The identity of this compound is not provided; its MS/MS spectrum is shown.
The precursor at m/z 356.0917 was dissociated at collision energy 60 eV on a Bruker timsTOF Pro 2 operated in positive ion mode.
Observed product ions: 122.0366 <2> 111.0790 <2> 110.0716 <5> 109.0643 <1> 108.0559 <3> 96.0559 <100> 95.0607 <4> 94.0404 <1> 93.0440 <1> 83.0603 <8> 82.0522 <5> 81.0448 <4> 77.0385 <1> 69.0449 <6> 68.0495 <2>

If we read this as [M+H]+, the neutral should be 356.0917 - 1.0073 = 355.0844 Da.
Accurate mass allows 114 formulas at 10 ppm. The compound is C14H17N3O6S (+1.7 ppm, 8 rings plus double bonds).
Annotated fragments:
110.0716 C5H8N3+, loss of C9H10O6S
96.0559 C4H6N3+, loss of C10H12O6S
95.0607 C5H7N2+, loss of C9H11NO6S
83.0603 C4H7N2+, loss of C10H11NO6S
82.0522 C4H6N2+, loss of C10H12NO6S
81.0448 C4H5N2+, loss of C10H13NO6S
69.0449 C3H5N2+, loss of C11H13NO6S
With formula C14H17N3O6S, the structure that explains the spectrum is COc1cc(OC)cc(S(=O)(=O)NC(C(=O)O)c2ccnn2C)c1.
